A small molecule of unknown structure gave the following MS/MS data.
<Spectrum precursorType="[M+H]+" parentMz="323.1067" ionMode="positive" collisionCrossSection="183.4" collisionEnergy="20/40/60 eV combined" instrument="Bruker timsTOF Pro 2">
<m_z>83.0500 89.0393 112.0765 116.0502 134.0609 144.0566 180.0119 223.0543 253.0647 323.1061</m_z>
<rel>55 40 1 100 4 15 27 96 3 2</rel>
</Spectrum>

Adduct [M+H]+ -> M = 323.1067 - 1.0073 = 322.0994 Da
Exam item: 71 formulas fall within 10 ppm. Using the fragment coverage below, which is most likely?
C14H16FN4O2P -0.2 ppm, 100%
C13H12F2N6O2 +1.4 ppm, 100%
C15H18N2O4S +2.2 ppm, 100%
Fragment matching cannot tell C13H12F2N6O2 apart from C15H18N2O4S; the correct formula is C15H18N2O4S (+2.2 ppm, RDBE 8).
Formulas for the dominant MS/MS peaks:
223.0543 C10H11N2O2S+, loss of C5H8O2
180.0119 C8H6NO2S+, loss of C7H13NO2
116.0502 C8H6N+, loss of C7H13NO4S
89.0393 C7H5+, loss of C8H14N2O4S
83.0500 C5H7O+, loss of C10H12N2O3S
It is 4-{2,9-dioxa-6-azaspiro[4.5]decane-6-sulfonyl}-2-methylbenzonitrile, C15H18N2O4S; SMILES string C12(CCOC1)COCCN2S(=O)(=O)c1ccc(C#N)c(C)c1.
